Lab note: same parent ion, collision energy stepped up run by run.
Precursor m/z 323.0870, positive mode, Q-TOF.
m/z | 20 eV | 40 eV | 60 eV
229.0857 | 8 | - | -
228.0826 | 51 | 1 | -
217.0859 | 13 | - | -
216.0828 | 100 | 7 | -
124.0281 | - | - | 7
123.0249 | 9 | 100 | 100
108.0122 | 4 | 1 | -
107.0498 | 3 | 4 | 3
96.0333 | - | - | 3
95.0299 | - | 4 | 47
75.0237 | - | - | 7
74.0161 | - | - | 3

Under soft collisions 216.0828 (C13H11FNO+) leads; under hard collisions 123.0249 (C7H4FO+) leads.
{"adduct": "[M+H]+", "fragments": "228.0826 C14H11FNO+, 216.0828 C13H11FNO+, 123.0249 C7H4FO+, 95.0299 C6H4F+", "formula": "C15H15FN2O3S", "smiles": "CS(=O)(=O)NCc1ccc(NC(=O)c2ccccc2F)cc1", "name": "2-fluoro-N-[4-(methanesulfonamidomethyl)phenyl]benzamide"}
